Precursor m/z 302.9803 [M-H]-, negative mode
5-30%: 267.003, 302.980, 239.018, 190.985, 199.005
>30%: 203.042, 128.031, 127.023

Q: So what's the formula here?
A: C11H7ClF2N2O2S
Q: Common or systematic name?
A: 2-chloro-N-(3,4-difluorophenyl)-3-pyridinesulfonamide
Q: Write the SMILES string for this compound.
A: O=S(=O)(Nc1ccc(F)c(F)c1)c1cccnc1Cl
Q: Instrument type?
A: Orbitrap ID-X
Q: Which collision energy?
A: NCE 45%
